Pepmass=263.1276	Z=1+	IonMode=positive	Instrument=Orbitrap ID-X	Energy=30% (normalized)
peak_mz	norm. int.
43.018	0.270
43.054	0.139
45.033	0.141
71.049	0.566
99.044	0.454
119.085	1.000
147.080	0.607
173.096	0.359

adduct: [M+H-H2O]+
formula: C15H20O5
groups: ketone; alcohol; epoxide
smiles: C=C(CO)C12OC1C1(C)C(=CC2=O)C(O)C(O)CC1C
